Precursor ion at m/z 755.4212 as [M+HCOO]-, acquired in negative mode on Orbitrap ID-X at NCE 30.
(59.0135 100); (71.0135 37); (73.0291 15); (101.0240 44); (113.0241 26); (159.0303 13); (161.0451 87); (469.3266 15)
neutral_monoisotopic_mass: 710.4241
Based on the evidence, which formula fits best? C38H62O12
Which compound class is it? Steroidal glycosides
Report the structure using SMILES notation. CC(=O)OC1CC2(C)C3CC=C4C(CC(OC5OC(CO)C(O)C(O)C5O)C(O)C4(C)C)C3(C)CCC2(C)C1C(C)(O)C(=O)CCC(C)(C)O
